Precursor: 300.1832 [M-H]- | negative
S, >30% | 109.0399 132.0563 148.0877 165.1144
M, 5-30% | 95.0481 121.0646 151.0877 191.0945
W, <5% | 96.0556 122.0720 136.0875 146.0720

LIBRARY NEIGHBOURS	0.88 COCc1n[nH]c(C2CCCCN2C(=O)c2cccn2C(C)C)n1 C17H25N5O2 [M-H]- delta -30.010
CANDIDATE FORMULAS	C16H23N5O (+0.7 ppm), C15H28ClN3O (-5.4 ppm), C10H25F2N5O3 (-6.9 ppm); 10 CHNOPSFCl formulas within 10 ppm
FORMULA	C16H23N5O
RDBE	8
GROUPS	amide, piperidine
SMILES	Cc1nc(C2CCCCN2C(=O)c2cccn2C(C)C)n[nH]1
INSTRUMENT	Bruker timsTOF Pro 2
COLLISION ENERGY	40 eV
CCS	187.3
